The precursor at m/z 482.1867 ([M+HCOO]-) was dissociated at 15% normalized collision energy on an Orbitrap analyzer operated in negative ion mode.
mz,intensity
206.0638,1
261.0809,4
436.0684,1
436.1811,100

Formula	C23H27N5O2S
Smiles	CCc1cccc(C)c1NC(=O)CSc1nnc(CNC(=O)c2cccc(C)c2)n1C
